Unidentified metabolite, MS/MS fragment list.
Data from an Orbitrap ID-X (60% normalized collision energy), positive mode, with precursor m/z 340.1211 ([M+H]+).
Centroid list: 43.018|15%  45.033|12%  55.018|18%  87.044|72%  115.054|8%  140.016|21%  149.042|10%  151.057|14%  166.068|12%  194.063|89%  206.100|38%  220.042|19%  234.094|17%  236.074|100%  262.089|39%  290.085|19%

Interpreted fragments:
262.089 C14H16NO2S+; 236.074 C12H14NO2S+; 206.100 C12H16NS+; 194.063 C10H12NOS+; 87.044 C4H7O2+
Q: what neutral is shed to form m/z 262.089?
C2H6O3
Q: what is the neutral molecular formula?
C16H21NO5S
Substructures:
carboxylic acid, ester, amide, methoxy, thiophene
Connectivity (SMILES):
O=C(O)CCCC(=O)Nc1sc2c(c1C(=O)OC)CCCCC2
